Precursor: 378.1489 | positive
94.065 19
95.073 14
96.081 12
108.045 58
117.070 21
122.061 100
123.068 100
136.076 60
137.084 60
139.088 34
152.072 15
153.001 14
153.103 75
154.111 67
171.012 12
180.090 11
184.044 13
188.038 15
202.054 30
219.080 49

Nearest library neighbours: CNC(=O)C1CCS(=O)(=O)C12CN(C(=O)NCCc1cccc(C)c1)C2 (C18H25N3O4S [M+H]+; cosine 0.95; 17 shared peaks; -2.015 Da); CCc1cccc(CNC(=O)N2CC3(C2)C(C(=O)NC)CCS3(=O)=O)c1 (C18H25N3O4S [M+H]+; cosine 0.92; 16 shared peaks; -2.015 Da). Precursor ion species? [M+H]+. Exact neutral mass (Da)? 377.1409. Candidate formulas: C18H23N3O4S (+1.8 ppm), C10H28ClN7O2S2 (-4.8 ppm), C16H26ClFN3O2P (-5.0 ppm), C15H25Cl2N5O2 (+8.2 ppm), C14H27Cl2F2N3O2 (-8.5 ppm); 99 CHNOPSFCl formulas within 10 ppm. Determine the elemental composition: C18H23N3O4S. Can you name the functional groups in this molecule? amide; sulfone; urea; benzene ring. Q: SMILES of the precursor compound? CNC(=O)C1CCS(=O)(=O)C12CN(C(=O)NC1Cc3ccccc3C1)C2. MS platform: Bruker timsTOF Pro 2. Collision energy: 40 eV. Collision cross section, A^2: 189.7.
